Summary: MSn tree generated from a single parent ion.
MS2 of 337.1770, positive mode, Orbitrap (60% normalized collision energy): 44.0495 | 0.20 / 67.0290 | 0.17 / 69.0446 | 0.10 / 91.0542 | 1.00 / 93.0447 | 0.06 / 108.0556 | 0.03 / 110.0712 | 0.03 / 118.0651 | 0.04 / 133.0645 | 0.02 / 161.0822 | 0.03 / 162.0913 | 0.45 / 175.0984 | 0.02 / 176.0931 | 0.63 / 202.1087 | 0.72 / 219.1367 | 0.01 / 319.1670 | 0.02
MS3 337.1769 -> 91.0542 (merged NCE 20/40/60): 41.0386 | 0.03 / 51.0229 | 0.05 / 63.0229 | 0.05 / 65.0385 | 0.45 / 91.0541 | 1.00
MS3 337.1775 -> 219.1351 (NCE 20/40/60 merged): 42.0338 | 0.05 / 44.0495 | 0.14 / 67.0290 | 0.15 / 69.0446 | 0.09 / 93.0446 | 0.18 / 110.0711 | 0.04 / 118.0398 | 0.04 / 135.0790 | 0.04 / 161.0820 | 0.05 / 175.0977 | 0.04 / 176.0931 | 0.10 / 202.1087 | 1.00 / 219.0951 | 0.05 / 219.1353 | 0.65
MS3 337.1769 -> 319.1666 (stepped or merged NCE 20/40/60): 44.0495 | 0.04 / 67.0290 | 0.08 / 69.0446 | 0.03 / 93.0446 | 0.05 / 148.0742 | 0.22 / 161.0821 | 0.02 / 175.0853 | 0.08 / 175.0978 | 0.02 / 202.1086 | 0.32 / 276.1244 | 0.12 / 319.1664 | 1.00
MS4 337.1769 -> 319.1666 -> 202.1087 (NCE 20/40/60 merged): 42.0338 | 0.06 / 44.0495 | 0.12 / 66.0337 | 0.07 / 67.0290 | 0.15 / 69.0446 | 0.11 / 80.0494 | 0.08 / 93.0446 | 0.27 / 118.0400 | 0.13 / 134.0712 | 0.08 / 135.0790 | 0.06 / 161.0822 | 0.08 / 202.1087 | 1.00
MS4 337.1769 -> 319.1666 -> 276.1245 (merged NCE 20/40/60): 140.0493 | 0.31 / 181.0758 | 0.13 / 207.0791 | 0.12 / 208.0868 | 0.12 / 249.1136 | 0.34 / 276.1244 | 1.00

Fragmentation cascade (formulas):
C18H21N6O+ -(C11H14N6O)-> C7H7+
C18H21N6O+ -(C8H6O)-> C10H15N6+
C18H21N6O+ -(H2O)-> C18H19N6+ -(C8H7N)-> C10H12N5+
C18H21N6O+ -(H2O)-> C18H19N6+ -(C2H5N)-> C16H14N5+
Q: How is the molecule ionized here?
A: [M+H]+
Q: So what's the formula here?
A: C18H20N6O
Q: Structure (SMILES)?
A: Cc1nc(NCCNC(=O)Cc2ccccc2)cc(-n2cccn2)n1
